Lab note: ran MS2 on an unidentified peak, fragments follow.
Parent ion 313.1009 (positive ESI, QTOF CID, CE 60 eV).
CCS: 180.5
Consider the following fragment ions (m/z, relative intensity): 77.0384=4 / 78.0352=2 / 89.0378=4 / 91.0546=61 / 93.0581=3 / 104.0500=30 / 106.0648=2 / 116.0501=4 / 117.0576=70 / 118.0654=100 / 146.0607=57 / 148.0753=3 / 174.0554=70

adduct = [M+H]+
formula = C17H16N2O2S
smiles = CSc1cccc(NC(=O)c2ccc3c(c2)CCC(=O)N3)c1
name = N-[3-(methylsulfanyl)phenyl]-2-oxo-1,2,3,4-tetrahydroquinoline-6-carboxamide
